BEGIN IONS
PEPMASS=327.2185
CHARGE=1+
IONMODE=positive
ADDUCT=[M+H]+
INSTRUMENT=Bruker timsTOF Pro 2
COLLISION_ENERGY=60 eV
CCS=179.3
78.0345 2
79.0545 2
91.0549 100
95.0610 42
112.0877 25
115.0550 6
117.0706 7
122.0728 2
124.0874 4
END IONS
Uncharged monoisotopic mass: 326.2107. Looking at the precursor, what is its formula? C19H27N4O+. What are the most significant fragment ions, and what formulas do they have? 117.0706 C9H9+, 115.0550 C9H7+, 112.0877 C5H10N3+, 95.0610 C5H7N2+, 91.0549 C7H7+. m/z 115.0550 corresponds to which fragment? C9H7+. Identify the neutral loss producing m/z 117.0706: C10H18N4O. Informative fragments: 91.0549 = benzyl/tropylium. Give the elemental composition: C19H26N4O. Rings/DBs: 9. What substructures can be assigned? amide; secondary amine; benzene ring; pyrazole. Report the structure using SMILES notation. Cc1n[nH]c(C)c1NC(=O)CNC1CCCC1Cc1ccccc1.
